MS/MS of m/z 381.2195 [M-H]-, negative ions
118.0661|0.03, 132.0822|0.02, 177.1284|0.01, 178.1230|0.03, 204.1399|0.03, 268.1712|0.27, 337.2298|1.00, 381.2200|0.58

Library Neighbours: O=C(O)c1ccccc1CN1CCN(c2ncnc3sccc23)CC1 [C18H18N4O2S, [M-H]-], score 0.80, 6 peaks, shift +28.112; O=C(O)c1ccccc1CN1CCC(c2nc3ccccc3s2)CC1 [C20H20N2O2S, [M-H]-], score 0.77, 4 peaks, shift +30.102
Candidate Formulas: C16H30N8OS (+1.2 ppm), C23H30N2O3 (+3.0 ppm), C13H28F2N8O3 (+4.0 ppm), C16H27FN8O2 (+7.0 ppm), C20H31F5O (-7.1 ppm); 46 CHNOPSFCl formulas within 10 ppm
Formula: C23H30N2O3
Fragments: 337.2298 C22H29N2O-; 178.1230 C11H16NO-
Neutral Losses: CO2 (carbon dioxide) to 337.2298
Smiles: O=C(O)c1ccc(CN2CCN(C(=O)C34CC5CC(CC(C5)C3)C4)CC2)cc1
Instrument: Bruker timsTOF Pro 2
Collision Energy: 40 eV
Ccs: 217.1
